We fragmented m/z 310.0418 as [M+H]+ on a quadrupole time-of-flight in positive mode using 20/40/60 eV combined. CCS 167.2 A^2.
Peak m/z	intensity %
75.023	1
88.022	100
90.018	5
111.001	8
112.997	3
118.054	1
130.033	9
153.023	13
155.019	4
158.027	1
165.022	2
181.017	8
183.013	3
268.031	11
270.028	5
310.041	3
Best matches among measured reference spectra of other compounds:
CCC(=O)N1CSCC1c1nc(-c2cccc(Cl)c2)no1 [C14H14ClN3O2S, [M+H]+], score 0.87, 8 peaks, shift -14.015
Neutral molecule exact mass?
309.0339
Identify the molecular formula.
C13H12ClN3O2S
Looking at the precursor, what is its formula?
C13H13ClN3O2S+
Annotate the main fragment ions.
268.031 C11H11ClN3OS+; 153.023 C7H6ClN2+; 88.022 C3H6NS+
Enter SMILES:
CC(=O)N1CSCC1c1nc(-c2cccc(Cl)c2)no1
